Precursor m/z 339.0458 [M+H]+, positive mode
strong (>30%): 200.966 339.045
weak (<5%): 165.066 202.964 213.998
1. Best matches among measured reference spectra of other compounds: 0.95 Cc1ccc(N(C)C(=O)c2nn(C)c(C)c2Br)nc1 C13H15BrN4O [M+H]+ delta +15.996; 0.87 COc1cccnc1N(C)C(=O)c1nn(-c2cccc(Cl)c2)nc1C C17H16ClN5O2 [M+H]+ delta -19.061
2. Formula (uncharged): C13H15BrN4O2
3. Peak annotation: 200.966 C6H6BrN2O+
4. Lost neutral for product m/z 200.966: C7H10N2O
5. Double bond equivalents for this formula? 8
6. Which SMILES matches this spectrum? COc1ccc(N(C)C(=O)c2nn(C)c(C)c2Br)nc1
7. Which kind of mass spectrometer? Bruker timsTOF Pro 2
8. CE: 20 eV
9. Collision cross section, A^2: 167.9
